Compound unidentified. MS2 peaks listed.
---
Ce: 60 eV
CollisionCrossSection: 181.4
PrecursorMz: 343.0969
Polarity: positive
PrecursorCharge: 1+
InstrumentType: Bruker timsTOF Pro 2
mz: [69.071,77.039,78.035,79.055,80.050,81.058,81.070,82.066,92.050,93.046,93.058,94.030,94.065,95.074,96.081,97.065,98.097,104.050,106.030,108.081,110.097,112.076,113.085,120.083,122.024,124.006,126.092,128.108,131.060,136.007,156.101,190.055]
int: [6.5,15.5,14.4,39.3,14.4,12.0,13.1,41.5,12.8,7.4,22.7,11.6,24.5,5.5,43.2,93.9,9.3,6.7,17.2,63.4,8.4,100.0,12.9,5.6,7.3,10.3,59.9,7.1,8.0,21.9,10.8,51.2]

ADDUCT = [M+H]+
FORMULA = C14H18N2O6S
SMILES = O=C(O)c1ccc(S(=O)(=O)N2CCOC3(CCOCC3)C2)cn1
